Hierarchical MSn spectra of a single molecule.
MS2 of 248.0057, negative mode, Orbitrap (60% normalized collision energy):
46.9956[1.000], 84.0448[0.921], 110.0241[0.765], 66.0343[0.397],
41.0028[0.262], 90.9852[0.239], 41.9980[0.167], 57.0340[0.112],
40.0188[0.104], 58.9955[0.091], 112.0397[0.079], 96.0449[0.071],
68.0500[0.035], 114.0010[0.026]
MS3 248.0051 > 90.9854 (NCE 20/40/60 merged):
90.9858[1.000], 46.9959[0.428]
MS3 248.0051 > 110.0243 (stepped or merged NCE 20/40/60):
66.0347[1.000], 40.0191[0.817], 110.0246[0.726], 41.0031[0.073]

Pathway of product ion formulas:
C8H10NO4S2- -(C6H7NO2S)-> C2H3O2S-
C8H10NO4S2- -(C3H6O2S2)-> C5H4NO2-
Question: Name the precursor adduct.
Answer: [M-H]-
Question: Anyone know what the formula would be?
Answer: C8H11NO4S2
Question: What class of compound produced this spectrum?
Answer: Carboxylic acids and derivatives / Amino acids, peptides, and analogues
Question: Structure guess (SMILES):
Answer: C(SCC(=O)NC1CCSC1=O)C(=O)O
Question: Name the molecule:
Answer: Erdosteine
